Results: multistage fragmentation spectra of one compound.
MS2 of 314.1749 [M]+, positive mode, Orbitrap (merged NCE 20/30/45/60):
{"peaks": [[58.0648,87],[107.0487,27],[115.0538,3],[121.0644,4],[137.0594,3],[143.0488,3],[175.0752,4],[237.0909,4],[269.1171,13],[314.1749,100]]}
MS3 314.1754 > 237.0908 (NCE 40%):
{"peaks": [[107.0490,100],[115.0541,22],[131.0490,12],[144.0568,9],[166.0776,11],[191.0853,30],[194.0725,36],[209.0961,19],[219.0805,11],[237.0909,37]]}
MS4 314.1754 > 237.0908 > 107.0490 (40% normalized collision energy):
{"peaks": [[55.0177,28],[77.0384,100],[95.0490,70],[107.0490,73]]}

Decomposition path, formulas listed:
C19H24NO3+ -(C3H11NO)-> C16H13O2+ -(C9H6O)-> C7H7O+
- Neutral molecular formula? C19H24NO3+
- NP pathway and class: Alkaloids / Tyrosine alkaloids / Isoquinoline alkaloids
- SMILES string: COc1cc2c(cc1O)CC[N+](C)(C)C2Cc1ccc(O)cc1
- Compound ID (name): Lotusine
